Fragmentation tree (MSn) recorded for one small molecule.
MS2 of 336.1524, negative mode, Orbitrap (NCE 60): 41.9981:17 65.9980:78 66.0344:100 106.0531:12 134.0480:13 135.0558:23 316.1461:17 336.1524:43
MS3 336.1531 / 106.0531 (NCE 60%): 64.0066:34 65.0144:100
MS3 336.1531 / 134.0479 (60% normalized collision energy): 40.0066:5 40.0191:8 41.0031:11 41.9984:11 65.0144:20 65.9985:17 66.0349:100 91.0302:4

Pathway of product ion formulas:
C17H20F2N3O2-, minus C11H14F2NO2 gives C6H6N2-
C17H20F2N3O2-, minus C10H14F2NO gives C7H6N2O-
Q: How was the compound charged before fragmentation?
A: [M-H]-
Q: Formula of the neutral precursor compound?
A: C17H21F2N3O2
Q: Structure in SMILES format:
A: O=C(c1cnc(C2CC2)[nH]c1=O)N1C2CCC1CC(CC(F)F)C2
